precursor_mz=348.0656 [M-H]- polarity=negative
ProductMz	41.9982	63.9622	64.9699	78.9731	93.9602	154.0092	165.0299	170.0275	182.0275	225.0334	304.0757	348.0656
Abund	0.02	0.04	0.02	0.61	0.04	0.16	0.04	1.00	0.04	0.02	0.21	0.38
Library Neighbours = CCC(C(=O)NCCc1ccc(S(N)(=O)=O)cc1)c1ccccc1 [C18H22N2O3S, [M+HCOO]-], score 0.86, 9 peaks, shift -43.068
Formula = C15H15N3O5S
Smiles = NS(=O)(=O)c1ccc(CCNC(=O)c2ccnc(C(=O)O)c2)cc1
Instrument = Orbitrap ID-X
Collision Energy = NCE 20/30/60 merged
